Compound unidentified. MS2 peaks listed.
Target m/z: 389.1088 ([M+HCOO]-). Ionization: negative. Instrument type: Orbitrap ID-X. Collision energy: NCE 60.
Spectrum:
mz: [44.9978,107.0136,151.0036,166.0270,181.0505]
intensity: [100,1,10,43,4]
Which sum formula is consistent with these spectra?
C15H20O9
So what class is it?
Phenylpropanoids and polyketides / Tannins
Which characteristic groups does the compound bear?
ester; alcohol; methoxy; glycoside; benzene ring
Which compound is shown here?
Methyl vanillate glucoside
Structure, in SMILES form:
COC(=O)c1ccc(OC2OC(CO)C(O)C(O)C2O)c(OC)c1
